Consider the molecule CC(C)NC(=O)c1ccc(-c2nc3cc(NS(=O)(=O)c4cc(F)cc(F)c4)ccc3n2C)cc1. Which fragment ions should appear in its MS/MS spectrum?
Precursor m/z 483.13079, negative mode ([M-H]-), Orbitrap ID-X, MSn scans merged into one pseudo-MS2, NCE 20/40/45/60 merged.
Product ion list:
BEGIN PEAKS
#1 93.01426 100 <C6H2F->
#2 73.00807 69 <C6H->
#3 113.02044 56 <C6H3F2->
#4 404.14365 53
#5 176.98166 14
#6 72.00026 9 <C6->
#7 483.12835 5
#8 403.13579 4
#9 377.13243 3
END PEAKS
